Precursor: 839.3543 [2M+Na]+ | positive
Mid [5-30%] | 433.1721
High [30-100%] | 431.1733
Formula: C19H28N4O4S
Instrument: Bruker timsTOF Pro 2
Collision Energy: 20 eV
Ccs: 283.3
